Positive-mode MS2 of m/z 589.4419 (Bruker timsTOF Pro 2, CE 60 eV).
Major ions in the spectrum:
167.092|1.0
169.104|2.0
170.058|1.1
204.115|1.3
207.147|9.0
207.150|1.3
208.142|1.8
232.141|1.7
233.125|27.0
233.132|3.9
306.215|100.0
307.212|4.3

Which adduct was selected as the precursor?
[2M+Na]+
What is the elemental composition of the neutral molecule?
C15H29N3O2
Structure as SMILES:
CCC(=O)N1CCCC(C(C)NC(=O)NC(C)(C)C)C1
